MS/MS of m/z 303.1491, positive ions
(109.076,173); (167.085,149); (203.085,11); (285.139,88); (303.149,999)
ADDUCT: [M+H]+
NEUTRAL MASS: 302.1419
FORMULA: C20H18N2O
FRAGMENTS: 285.139 C20H17N2+, 167.085 C13H11+, 109.076 C6H9N2+
NEUTRAL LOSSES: H2O (water) to 285.139
SMILES: Cc1ccc(NC(=O)Cc2ccc(-c3ccccc3)cc2)nc1
INSTRUMENT: Orbitrap ID-X
COLLISION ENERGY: NCE 20%
